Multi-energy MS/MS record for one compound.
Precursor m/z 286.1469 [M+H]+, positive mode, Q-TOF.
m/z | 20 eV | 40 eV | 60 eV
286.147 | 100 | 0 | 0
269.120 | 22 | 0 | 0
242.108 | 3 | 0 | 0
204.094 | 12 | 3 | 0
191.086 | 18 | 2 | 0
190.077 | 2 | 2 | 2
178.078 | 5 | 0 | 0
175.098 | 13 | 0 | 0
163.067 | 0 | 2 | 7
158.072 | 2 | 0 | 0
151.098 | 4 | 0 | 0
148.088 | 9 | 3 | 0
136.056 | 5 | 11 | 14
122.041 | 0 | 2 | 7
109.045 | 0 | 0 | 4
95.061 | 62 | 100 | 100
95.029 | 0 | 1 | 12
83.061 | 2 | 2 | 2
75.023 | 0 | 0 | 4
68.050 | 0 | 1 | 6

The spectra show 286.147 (C15H17FN5+) as the strongest signal at low energy, with 95.061 (C5H7N2+) taking its place at high energy.
{"fragments": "269.120 C15H14FN4+; 204.094 C11H11FN3+; 175.098 C9H11N4+; 95.061 C5H7N2+; 95.029 C6H4F+", "formula": "C15H16FN5", "smiles": "Cc1c(NCc2ccnn2C)cnn1-c1ccccc1F"}
